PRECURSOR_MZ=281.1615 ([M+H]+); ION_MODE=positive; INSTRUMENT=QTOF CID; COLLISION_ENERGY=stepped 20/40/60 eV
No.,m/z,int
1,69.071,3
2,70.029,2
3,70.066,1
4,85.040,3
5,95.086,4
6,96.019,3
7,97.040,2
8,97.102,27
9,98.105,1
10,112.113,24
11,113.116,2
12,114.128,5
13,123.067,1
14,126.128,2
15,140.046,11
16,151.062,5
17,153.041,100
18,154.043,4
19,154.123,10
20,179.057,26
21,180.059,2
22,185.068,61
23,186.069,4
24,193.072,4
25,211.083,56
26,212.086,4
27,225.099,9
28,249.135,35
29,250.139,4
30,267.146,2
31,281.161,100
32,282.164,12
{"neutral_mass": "280.1535", "fragments": "211.083 C8H11N4O3+, 185.068 C6H9N4O3+, 153.041 C5H5N4O2+", "formula": "C13H20N4O3", "smiles": "C(=O)(OC)c1cn(CC(=O)N2C(C)CCCC2C)nn1", "name": "methyl 1-[2-(2,6-dimethylpiperidin-1-yl)-2-oxoethyl]-1H-1,2,3-triazole-4-carboxylate"}
